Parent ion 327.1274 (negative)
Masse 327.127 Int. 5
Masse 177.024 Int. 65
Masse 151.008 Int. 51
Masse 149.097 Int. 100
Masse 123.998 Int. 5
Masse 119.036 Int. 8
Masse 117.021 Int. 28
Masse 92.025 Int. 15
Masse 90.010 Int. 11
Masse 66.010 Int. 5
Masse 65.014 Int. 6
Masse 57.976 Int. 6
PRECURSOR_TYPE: [M-H]-. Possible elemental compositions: C9H24N6O3S2 (-1.4 ppm), C11H25ClN4O3S (+3.3 ppm), C17H20N4OS (-3.4 ppm), C18H26Cl2O (-4.2 ppm); 25 CHNOPSFCl formulas within 5 ppm. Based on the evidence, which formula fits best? C17H20N4OS. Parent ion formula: C17H19N4OS-. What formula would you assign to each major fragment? 177.024 C7H5N4S-; 151.008 C5H3N4S-; 149.097 C10H13O-; 119.036 C5H3N4-; 117.021 C5HN4-. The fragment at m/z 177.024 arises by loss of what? C10H14O. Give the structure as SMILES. O(CCSc1ncnc2nc[nH]c12)c1cc(C)ccc1C(C)C. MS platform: Orbitrap ID-X, MSn scans merged into one pseudo-MS2. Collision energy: NCE 20/30/40/60 merged.
